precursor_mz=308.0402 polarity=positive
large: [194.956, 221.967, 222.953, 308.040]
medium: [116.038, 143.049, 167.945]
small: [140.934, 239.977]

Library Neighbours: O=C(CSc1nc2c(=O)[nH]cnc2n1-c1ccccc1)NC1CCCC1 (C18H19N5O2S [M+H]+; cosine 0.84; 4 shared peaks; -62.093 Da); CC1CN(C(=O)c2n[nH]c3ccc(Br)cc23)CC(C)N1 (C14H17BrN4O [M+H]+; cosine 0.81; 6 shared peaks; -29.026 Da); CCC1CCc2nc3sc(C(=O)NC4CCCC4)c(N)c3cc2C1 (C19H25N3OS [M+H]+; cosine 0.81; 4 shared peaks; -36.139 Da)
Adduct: [M+H]+
Formula: C13H14BrN3O
Fragments: 222.953 C8H4BrN2O+; 221.967 C8H5BrN3+; 194.956 C7H4BrN2+; 116.038 C7H4N2+
Smiles: O=C(NCC1CCC1)c1cc(Br)cc2[nH]cnc12
Instrument: Bruker timsTOF Pro 2
Collision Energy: 20/40/60 eV combined
